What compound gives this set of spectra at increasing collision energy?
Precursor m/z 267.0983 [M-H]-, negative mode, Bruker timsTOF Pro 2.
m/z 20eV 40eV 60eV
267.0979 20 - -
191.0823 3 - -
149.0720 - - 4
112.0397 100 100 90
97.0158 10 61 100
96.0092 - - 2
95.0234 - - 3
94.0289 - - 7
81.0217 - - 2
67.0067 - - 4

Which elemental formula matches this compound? C12H16N2O5. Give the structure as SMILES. C1CCC(C(=O)O)N(C(=O)c2cc(COC)on2)C1.
